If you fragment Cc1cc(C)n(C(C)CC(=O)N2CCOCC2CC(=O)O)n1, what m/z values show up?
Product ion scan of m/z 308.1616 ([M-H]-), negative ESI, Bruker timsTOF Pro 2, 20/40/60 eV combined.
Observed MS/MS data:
83.014:29 95.062:441 144.066:999 212.092:369 264.172:43 308.163:148
Collision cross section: 177.2
